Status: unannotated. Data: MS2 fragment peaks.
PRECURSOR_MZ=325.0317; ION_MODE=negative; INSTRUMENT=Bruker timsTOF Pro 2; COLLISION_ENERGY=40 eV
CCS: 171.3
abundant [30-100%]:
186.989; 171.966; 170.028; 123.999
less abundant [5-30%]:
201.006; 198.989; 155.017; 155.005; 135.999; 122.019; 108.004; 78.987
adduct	[M-H]-
precursor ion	C13H13N2O4S2-
fragments	186.989 C7H7O2S2-, 171.966 C6H4O2S2-, 155.017 C7H7O2S-, 123.999 C6H4OS-, 122.019 C7H6S-
formula	C13H14N2O4S2
groups	amide; sulfone; thioether; benzene ring
smiles	Cc1cc(NC(=O)CSc2ccc(S(C)(=O)=O)cc2)on1
